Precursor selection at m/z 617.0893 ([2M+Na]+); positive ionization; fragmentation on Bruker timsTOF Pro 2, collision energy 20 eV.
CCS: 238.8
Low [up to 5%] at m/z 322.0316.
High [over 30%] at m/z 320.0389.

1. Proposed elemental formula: C13H15NO3S2
2. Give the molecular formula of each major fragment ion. 320.0389 C13H15NNaO3S2+
